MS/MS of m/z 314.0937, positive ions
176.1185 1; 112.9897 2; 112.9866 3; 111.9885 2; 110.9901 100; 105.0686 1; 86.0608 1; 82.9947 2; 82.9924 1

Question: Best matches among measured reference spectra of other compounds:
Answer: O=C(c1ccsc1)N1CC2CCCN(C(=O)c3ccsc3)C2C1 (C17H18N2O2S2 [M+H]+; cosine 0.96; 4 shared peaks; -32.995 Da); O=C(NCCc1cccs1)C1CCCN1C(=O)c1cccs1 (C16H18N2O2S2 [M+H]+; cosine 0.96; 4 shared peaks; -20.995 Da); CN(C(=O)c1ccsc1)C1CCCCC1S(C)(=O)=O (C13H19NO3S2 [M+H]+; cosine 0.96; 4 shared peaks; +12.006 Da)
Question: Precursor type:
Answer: [M+Na]+
Question: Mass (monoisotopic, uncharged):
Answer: 291.1041
Question: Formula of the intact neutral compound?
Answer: C14H17N3O2S
Question: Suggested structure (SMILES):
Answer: N1(C(=O)c2ccsc2)CCCC1c1noc(C(C)C)n1
Question: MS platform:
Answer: Bruker timsTOF Pro 2
Question: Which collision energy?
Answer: 40 eV
Question: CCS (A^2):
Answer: 178.5
